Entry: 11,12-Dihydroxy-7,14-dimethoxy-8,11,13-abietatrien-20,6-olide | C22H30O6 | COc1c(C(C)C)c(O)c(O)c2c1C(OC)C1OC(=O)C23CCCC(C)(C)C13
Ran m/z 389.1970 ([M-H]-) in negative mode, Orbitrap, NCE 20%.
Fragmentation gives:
dominant (over 30%): 389.1952 | intermediate (5 to 30%): 298.1551, 313.1793, 374.1721 | minor (up to 5%): 359.1828
